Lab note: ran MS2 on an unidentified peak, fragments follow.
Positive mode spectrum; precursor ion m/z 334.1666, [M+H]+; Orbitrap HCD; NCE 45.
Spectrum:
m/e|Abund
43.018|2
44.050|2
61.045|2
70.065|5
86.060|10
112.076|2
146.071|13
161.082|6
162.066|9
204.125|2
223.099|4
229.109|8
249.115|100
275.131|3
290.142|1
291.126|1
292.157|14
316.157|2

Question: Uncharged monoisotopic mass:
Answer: 333.1601
Question: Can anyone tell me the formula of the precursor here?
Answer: C16H21FN5O2+
Question: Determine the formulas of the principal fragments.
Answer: 292.157 C14H19FN5O+, 249.115 C12H14FN4O+, 229.109 C12H13N4O+, 146.071 C8H8N3+, 86.060 C4H8NO+
Question: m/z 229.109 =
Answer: C12H13N4O+
Question: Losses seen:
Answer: C2H2O (ketene) to 292.157
Question: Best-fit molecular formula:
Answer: C16H20FN5O2
Question: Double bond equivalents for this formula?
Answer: 9
Question: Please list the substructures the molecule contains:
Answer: amide; aniline nitrogen; pyridine; piperazine
Question: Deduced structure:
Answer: CC(=O)N1CCN(c2cc(-c3noc(C(C)(C)F)n3)ccn2)CC1
